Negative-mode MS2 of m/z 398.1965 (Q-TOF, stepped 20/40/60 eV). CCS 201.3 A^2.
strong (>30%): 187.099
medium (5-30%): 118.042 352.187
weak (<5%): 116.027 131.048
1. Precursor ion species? [M+HCOO]-
2. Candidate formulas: C13H29FN5O3P (-2.6 ppm), C15H27N7OS (-4.2 ppm), C15H32NO6P (+4.5 ppm), C18H23N7O (+5.3 ppm), C12H25F6N5 (-8.8 ppm); 37 CHNOPSFCl formulas within 10 ppm
3. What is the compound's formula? C18H23N7O
4. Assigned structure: c1nn(C)c(C)c1C(C)NC(=O)N1CCN(c2ccc(C#N)cn2)CC1
5. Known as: 4-(5-cyanopyridin-2-yl)-N-[1-(1,5-dimethyl-1H-pyrazol-4-yl)ethyl]piperazine-1-carboxamide
